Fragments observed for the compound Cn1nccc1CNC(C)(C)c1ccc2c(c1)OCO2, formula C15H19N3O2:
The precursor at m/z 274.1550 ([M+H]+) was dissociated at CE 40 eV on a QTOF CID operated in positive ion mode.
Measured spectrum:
# Dominant (> 30 %)
83.0612 [C4H7N2+] 105.0705 [C8H9+] 133.0654 [C9H9O+] 163.0756 [C10H11O2+]
# Intermediate (5–30 %)
135.0439
# Minor (≤ 5 %)
77.0390 [C6H5+] 103.0547 [C8H7+] 135.0815 [C9H11O+]
Collision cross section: 160.3
